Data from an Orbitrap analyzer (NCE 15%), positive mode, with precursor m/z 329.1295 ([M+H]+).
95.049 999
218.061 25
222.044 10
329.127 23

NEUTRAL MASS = 328.1223
FORMULA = C18H17FN2O3
SMILES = Cc1ccc(CNC(=O)CCc2conc2-c2ccc(F)cc2)o1
NAME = 3-[3-(4-FLUOROPHENYL)-1,2-OXAZOL-4-YL]-N-[(5-METHYLFURAN-2-YL)METHYL]PROPANAMIDE
